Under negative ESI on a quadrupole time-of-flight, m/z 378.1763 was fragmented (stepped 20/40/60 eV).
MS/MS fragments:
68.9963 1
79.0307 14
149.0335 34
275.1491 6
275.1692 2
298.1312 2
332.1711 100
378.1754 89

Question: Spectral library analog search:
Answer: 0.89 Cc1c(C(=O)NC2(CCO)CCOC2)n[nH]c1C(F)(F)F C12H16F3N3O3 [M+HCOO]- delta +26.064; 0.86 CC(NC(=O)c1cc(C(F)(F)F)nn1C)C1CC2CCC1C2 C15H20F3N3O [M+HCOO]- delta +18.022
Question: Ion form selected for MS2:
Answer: [M+HCOO]-
Question: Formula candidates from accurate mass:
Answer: C14H22F3N5O (+1.4 ppm), C14H25F2N5S (-5.3 ppm), C9H25F2N7O2S (+6.7 ppm), C14H28ClN5S (+8.1 ppm); 24 CHNOPSFCl formulas within 10 ppm
Question: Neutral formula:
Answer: C14H22F3N5O
Question: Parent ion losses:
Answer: CH2O2 (formic acid from the adduct) to 332.1711
Question: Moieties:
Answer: tertiary amine; urea; piperidine; pyrazole; trifluoromethyl
Question: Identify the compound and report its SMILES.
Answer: CNC(=O)NCC1CCCCN1Cc1cc(C(F)(F)F)nn1C
